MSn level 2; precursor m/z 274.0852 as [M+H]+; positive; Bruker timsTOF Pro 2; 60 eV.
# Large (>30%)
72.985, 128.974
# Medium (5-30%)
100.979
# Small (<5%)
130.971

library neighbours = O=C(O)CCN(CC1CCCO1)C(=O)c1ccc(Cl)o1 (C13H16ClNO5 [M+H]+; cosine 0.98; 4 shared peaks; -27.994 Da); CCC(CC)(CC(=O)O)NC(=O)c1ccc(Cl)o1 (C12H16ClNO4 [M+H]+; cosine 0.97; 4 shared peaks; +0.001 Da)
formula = C12H16ClNO4
smiles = COCCC1COCCN1C(=O)c1ccc(Cl)o1
name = 4-(5-chlorofuran-2-carbonyl)-3-(2-methoxyethyl)morpholine
